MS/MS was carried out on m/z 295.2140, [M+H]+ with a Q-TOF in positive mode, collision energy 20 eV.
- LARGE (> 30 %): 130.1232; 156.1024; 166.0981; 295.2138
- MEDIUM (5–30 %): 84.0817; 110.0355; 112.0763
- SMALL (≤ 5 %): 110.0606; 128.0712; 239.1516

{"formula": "C15H26N4O2", "smiles": "CCOCC1CCN(C(=O)Nc2cnn(CC(C)C)c2)C1"}
